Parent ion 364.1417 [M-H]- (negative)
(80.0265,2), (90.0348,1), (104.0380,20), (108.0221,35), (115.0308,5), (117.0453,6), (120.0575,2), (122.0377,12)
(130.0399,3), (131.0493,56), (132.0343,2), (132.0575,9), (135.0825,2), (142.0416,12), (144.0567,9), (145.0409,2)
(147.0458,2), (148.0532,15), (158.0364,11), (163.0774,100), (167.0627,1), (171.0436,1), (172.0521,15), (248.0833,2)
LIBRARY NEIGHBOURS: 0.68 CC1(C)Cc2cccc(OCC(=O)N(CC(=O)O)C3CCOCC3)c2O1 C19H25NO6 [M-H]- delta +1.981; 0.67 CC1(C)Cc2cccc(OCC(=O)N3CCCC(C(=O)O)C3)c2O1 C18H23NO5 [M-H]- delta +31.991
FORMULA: C19H19N5O3
PRECURSOR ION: C19H18N5O3-
FRAGMENTS: 163.0774 C10H11O2-; 131.0493 C9H7O-
GROUPS: amide; benzene ring
SMILES: CC1(C)Cc2cccc(OCC(=O)Nc3cccc(-n4cnnn4)c3)c2O1
INSTRUMENT: Bruker timsTOF Pro 2
COLLISION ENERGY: 60 eV
CCS: 193.9
